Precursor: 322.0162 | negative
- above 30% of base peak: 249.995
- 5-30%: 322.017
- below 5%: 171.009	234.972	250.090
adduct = [M-H]-
neutral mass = 323.0230
formula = C11H14ClNO6S
name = 3-(2-chloro-4,5-dimethoxybenzenesulfonamido)propanoic acid
smiles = COc1cc(Cl)c(S(=O)(=O)NCCC(=O)O)cc1OC
instrument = Bruker timsTOF Pro 2
collision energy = 20 eV
ccs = 165.5
